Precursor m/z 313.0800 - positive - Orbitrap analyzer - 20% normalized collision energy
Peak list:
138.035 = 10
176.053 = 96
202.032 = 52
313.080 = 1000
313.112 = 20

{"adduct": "[M+H]+", "formula": "C17H13FN2OS", "fragments": "202.032 C11H8NOS+, 176.053 C10H10NS+", "smiles": "c1sc(C)nc1-c1ccc(C(=O)Nc2ccccc2F)cc1", "name": "N-(2-fluorophenyl)-4-(2-methyl-1,3-thiazol-4-yl)benzamide"}
